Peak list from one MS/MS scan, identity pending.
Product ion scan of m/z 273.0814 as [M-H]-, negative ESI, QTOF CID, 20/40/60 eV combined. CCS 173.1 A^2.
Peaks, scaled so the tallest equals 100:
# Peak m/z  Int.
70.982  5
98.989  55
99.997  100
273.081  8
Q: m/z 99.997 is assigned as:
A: C2H2N3S-
Q: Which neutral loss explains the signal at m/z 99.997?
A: C11H11NO
Q: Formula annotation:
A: C13H14N4OS
Q: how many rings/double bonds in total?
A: 9
Q: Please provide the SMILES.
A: c1cccc(N2CCCC(Sc3nnc[nH]3)C2=O)c1
Q: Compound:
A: 1-phenyl-3-(4H-1,2,4-triazol-3-ylsulfanyl)piperidin-2-one
